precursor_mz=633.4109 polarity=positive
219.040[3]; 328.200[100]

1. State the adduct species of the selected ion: [2M+Na]+
2. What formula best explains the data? C17H27N3O2
3. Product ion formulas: 328.200 C17H27N3NaO2+
4. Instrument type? Bruker timsTOF Pro 2
5. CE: 20/40/60 eV combined
6. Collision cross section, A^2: 235.6
